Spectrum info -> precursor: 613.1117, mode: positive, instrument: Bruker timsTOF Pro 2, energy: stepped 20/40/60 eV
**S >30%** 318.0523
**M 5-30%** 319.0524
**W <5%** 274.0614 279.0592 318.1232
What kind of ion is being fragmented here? [2M+Na]+. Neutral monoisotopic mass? 295.0627. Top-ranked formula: C12H13N3O4S. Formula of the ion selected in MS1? C24H26N6NaO8S2+.
